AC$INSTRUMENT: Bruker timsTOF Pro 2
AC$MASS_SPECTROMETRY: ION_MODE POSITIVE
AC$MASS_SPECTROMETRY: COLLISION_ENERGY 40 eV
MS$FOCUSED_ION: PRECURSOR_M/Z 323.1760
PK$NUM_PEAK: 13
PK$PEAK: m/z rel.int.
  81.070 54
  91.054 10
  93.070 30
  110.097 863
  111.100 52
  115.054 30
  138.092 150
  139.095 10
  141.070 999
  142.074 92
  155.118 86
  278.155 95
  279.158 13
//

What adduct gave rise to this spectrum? [M+H]+
Formula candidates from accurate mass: C15H25F3N2S (-1.0 ppm), C20H22N2O2 (+1.8 ppm), C17H26N2O2S (-8.6 ppm), C18H21F3N2 (+9.4 ppm); 27 CHNOPSFCl formulas within 10 ppm
Formula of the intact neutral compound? C20H22N2O2
Label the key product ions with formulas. 141.070 C11H9+, 138.092 C8H12NO+, 110.097 C7H12N+
Structure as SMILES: NC(=O)C12CCCC1CN(C(=O)Cc1cccc3ccccc13)C2
Name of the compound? rac-(3aR,6aR)-2-[2-(naphthalen-1-yl)acetyl]-octahydrocyclopenta[c]pyrrole-3a-carboxamide
